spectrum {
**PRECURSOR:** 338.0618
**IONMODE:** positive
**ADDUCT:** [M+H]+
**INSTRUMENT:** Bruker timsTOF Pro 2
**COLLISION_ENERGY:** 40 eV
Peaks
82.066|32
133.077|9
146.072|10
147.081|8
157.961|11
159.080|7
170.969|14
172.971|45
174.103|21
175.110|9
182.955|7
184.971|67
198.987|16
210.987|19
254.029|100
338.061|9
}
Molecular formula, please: C13H16BrN5O. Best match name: 4-(3-bromopyridin-4-yl)-1-methyl-2-(3-methyl-1,2,4-oxadiazol-5-yl)piperazine. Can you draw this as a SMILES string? n1oc(C2CN(c3ccncc3Br)CCN2C)nc1C.
